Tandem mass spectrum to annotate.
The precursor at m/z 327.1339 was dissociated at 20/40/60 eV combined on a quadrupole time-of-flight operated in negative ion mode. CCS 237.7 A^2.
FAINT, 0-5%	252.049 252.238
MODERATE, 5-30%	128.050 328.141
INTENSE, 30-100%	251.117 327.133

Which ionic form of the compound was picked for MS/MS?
[M-H]-
Looking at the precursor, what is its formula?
C18H19N2O4-
What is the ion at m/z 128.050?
C9H6N-
Name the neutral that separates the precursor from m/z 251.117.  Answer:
C2H4O3
Neutral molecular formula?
C18H20N2O4
Output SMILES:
c1ccnc2c(C(=O)N3CCCC(COC)(C(=O)O)C3)cccc12
